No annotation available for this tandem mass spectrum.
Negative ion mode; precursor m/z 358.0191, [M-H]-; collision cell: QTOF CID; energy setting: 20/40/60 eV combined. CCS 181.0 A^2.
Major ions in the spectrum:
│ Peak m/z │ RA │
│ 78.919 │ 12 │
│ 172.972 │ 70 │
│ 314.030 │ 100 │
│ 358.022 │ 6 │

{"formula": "C16H14BrN3O2", "smiles": "Cc1nn(Cc2cc(C(=O)O)c3ccccc3n2)c(C)c1Br"}
